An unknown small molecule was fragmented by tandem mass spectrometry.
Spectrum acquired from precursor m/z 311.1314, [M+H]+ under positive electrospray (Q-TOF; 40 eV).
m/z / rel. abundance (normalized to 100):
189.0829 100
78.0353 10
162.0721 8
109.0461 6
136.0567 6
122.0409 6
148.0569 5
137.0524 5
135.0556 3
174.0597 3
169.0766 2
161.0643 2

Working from [M+H]+: M = 311.1314 - 1.0073 = 310.1241 Da.
Searched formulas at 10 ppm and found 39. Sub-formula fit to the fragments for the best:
C14H16F2N4O2 0.0 ppm, 100%
C15H20FN2O2P -1.7 ppm, 100%
C17H15FN4O +3.7 ppm, 100%
C10H12F2N10 +8.6 ppm, 100%
Coverage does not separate C17H15FN4O from C10H12F2N10; the formula is C17H15FN4O (+3.7 ppm, RDBE 12).
Fragments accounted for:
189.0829 C11H10FN2+, loss of C6H6N2O
135.0556 C7H7N2O+, loss of C10H9FN2
109.0461 C7H6F+, loss of C10H10N4O; fluorobenzyl
Candidate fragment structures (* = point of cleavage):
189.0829 *CCc1ccn(-c2ccc(F)cc2)n1
135.0556 *CNC(=O)c1ccccn1
Note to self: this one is O=C(NCCc1ccn(-c2ccc(F)cc2)n1)c1ccccn1, C17H15FN4O.
